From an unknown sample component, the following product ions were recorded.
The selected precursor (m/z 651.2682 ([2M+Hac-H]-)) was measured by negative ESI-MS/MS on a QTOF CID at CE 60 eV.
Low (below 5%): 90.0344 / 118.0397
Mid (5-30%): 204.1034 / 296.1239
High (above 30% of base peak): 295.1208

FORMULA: C16H16N4O2
SMILES: COCc1ccccc1CNC(=O)c1ccc2[nH]nnc2c1
